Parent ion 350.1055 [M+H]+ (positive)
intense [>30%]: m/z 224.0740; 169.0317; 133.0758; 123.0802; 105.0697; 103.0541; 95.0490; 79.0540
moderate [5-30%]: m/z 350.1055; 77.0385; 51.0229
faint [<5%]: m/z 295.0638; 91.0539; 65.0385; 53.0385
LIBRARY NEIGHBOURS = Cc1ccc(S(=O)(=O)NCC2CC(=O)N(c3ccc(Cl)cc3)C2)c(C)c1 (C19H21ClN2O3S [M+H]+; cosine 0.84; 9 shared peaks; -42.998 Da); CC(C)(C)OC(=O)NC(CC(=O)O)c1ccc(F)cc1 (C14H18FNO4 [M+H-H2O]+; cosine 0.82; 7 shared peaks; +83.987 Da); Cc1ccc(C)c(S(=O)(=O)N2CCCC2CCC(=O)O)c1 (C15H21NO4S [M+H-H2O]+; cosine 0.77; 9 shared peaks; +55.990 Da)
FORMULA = C17H19NO5S
FRAGMENTS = 224.0740 C11H14NO2S+, 169.0317 C8H9O2S+, 123.0802 C8H11O+, 105.0697 C8H9+, 103.0541 C8H7+, 95.0490 C6H7O+, 79.0540 C6H7+, 77.0385 C6H5+
SMILES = CCc1ccc(S(=O)(=O)N2CC(Oc3cc(C)oc(=O)c3)C2)cc1
INSTRUMENT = Orbitrap ID-X, MSn scans merged into one pseudo-MS2
COLLISION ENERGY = stepped or merged NCE 15/20/40/60
